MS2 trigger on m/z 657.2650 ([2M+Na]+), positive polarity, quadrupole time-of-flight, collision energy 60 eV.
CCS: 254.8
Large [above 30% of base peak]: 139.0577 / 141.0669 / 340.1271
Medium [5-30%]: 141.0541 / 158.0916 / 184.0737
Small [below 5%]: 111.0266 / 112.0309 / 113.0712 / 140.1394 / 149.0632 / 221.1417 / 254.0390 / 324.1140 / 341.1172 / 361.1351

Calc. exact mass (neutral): 317.1376. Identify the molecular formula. C16H19N3O4. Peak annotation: 340.1271 C16H19N3NaO4+; 184.0737 C10H11NNaO+; 113.0712 C5H9N2O+. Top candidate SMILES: CCOc1cccc(C(=O)N2CCOCC2c2nnc(C)o2)c1.
